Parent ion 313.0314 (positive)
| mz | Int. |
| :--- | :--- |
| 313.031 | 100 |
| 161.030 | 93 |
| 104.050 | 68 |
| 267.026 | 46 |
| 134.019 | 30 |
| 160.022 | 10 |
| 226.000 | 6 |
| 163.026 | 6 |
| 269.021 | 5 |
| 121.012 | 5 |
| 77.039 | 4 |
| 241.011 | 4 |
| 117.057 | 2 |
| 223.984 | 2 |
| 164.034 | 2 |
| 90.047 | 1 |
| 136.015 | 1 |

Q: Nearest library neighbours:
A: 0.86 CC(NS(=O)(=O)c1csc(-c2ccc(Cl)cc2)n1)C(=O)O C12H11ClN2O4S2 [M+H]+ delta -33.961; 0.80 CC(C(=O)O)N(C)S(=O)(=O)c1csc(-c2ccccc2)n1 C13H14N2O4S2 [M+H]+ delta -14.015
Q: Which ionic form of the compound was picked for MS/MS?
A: [M+H]+
Q: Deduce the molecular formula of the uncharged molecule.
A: C12H12N2O4S2
Q: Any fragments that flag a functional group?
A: 77.039 = phenyl
Q: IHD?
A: 8
Q: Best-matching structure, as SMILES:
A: CC(NS(=O)(=O)c1csc(-c2ccccc2)n1)C(=O)O
Q: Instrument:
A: Bruker timsTOF Pro 2
Q: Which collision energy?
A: stepped 20/40/60 eV
Q: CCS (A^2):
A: 167.0
